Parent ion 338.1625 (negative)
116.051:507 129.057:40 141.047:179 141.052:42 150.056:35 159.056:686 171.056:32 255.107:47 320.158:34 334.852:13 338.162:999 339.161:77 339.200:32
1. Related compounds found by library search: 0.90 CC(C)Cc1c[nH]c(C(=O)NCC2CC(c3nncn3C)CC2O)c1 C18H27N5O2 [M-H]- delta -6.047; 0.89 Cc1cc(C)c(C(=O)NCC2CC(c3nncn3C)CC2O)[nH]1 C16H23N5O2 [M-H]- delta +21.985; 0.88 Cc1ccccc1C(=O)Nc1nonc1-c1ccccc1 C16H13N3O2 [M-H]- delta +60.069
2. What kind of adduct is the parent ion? [M-H]-
3. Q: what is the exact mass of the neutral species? 339.1695
4. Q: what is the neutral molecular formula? C18H21N5O2
5. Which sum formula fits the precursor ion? C18H20N5O2-
6. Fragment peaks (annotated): 171.056 C10H7N2O-, 159.056 C9H7N2O-, 141.047 C9H5N2-, 116.051 C8H6N-
7. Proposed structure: Cn1cnnc1C1CC(O)C(CNC(=O)c2cccc3[nH]ccc23)C1
8. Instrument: Bruker timsTOF Pro 2
9. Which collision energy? 40 eV
10. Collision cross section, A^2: 189.9
